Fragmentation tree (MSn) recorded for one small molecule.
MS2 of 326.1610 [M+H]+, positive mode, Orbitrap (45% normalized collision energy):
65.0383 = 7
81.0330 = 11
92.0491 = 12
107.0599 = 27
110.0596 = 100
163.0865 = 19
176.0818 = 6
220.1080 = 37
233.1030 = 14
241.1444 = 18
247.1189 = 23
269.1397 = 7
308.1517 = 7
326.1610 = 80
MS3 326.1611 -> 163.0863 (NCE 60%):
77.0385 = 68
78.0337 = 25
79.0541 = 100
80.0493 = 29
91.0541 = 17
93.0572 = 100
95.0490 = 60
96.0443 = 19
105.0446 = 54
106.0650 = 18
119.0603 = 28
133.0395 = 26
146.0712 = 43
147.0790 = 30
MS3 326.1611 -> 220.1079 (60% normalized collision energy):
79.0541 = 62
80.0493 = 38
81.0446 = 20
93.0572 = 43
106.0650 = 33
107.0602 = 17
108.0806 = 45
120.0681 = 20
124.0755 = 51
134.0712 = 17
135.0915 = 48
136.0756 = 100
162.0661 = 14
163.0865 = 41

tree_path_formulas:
C17H20N5O2+ -(C6H6N2)-> C11H14N3O2+
Question: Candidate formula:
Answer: C17H19N5O2
Question: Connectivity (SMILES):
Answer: CCc1cnc2c(c1NCc1ccccn1)c(=O)n(C)c(=O)n2C
